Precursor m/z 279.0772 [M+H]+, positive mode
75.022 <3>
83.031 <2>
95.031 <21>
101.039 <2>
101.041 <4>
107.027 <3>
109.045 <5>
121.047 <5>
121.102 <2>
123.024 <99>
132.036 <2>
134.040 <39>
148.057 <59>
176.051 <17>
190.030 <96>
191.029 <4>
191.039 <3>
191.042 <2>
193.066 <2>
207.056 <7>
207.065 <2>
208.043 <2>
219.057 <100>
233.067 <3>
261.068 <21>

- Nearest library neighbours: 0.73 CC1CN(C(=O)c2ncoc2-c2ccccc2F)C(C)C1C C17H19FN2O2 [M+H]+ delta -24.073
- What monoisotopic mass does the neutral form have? 278.0703
- Molecular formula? C13H11FN2O4
- What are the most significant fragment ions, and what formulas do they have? 261.068 C13H10FN2O3+; 219.057 C11H8FN2O2+; 191.039 C10H6FNO2+; 190.030 C10H5FNO2+; 148.057 C9H7FN+; 134.040 C8H5FN+; 109.045 C7H6F+; 95.031 C6H4F+
- Identify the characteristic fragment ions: 109.045 = fluorobenzyl
- how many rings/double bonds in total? 9
- Can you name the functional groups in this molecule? carboxylic acid; amide; benzene ring; aryl fluoride
- Proposed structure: O=C(O)CCNC(=O)c1cc(-c2ccc(F)cc2)on1
- Instrument: Bruker timsTOF Pro 2
- Which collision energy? stepped 20/40/60 eV
- CCS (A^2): 161.7
